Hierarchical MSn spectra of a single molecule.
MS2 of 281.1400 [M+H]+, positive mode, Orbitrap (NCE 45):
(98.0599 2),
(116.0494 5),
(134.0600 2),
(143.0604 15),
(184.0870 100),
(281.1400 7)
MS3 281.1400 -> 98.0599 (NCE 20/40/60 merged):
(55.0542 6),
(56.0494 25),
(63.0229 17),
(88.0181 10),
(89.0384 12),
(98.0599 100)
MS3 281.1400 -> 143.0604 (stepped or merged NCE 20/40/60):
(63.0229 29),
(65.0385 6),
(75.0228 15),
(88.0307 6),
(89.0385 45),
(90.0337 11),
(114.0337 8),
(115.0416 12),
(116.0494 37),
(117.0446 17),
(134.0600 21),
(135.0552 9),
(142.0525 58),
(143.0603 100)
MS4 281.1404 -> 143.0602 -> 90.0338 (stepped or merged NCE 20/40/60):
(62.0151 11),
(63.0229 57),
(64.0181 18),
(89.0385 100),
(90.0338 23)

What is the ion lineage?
C16H17N4O+ -(C7H10N2O)-> C9H7N2+ -(C3H3N)-> C6H4N+
Q: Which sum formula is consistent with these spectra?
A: C16H16N4O
Q: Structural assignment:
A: CCc1cc(Oc2ccc(-n3cccn3)cc2)nc(C)n1
